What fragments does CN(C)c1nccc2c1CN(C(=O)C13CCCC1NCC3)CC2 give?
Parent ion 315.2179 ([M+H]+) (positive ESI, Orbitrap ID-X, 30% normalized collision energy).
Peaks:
108.081   3, 110.096   92, 138.091   8, 149.107   17, 156.102   17, 161.107   16, 163.123   40, 167.118   2, 174.055   2, 178.134   100, 206.129   28, 315.218   26
